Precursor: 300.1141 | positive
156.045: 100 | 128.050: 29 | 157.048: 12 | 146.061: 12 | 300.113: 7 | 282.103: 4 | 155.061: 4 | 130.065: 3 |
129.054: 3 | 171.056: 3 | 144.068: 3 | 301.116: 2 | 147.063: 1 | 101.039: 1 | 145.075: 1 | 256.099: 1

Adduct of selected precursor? [M+H]+. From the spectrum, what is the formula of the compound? C19H13N3O. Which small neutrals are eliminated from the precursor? H2O (water) to 282.103. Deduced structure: O=C(Nc1cccc2ncccc12)c1cccc2cccnc12. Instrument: Bruker timsTOF Pro 2. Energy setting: 40 eV. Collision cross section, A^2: 170.2.
